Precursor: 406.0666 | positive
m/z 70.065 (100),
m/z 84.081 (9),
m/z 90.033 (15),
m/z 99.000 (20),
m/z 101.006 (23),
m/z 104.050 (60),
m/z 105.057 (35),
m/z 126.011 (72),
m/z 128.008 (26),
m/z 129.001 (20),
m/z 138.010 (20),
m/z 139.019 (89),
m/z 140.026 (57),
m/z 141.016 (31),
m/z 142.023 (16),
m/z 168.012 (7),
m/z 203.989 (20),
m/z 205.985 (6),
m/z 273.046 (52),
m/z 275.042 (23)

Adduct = [M+H]+
Formula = C15H20ClN3O4S2
Fragments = 140.026 C7H7ClN+; 126.011 C6H5ClN+; 70.065 C4H8N+
Smiles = NC(=O)CSCCC(=O)Nc1ccc(Cl)c(S(=O)(=O)N2CCCC2)c1
Instrument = Bruker timsTOF Pro 2
Collision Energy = 60 eV
Ccs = 182.3
